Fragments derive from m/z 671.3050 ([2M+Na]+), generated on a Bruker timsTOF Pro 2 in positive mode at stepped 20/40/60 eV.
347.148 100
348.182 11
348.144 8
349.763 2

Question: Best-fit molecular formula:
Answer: C18H20N4O2
Question: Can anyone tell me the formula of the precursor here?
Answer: C36H40N8NaO4+
Question: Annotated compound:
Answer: N-[4-(4,5-dimethyl-1,3-oxazol-2-yl)phenyl]-1-(propan-2-yl)-1H-pyrazole-3-carboxamide
Question: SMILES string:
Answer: Cc1nc(-c2ccc(NC(=O)c3ccn(C(C)C)n3)cc2)oc1C
